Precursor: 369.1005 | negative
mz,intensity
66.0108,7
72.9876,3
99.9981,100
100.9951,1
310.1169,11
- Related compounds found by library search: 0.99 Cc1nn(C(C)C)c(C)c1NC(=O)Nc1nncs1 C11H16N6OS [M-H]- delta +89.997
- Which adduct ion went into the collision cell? [M-H]-
- Candidate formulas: C16H17F3N4OS (+0.7 ppm), C9H22F3N4O4PS (+7.1 ppm), C8H18F4N6O4S (+8.5 ppm); 124 CHNOPSFCl formulas within 10 ppm
- Give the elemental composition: C16H17F3N4OS
- Which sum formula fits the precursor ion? C16H16F3N4OS-
- What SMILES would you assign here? O=C(NCC1(c2cccc(C(F)(F)F)c2)CCCC1)Nc1nncs1
- Which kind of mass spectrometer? Bruker timsTOF Pro 2
- Energy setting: 40 eV
- CCS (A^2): 187.7
